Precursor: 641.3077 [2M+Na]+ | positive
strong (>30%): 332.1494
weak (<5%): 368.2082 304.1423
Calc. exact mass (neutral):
309.1590
MolecularFormula:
C17H19N5O
Precursor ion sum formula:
C34H38N10NaO2+
Unsaturation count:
11
What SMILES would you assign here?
CC(C1CC1)N(CCC#N)C(=O)c1ccc(-n2ccnn2)cc1
Instrument:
Bruker timsTOF Pro 2
Which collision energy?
stepped 20/40/60 eV
Collision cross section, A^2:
250.8
